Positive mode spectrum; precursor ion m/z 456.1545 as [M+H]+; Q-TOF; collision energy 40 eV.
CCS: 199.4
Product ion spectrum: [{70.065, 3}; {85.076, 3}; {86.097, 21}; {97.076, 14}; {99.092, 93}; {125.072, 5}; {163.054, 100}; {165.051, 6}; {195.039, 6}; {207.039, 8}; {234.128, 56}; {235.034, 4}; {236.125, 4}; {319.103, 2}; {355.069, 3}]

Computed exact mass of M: 455.1461
What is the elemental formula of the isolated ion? C19H27FN5O3S2+
Which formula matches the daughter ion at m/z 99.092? C5H11N2+
What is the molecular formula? C19H26FN5O3S2
How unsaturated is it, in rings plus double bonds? 9
Structure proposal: c1cc(-c2csc(NC(=O)CN3CCN(S(=O)(=O)N(CC)CC)CC3)n2)ccc1F
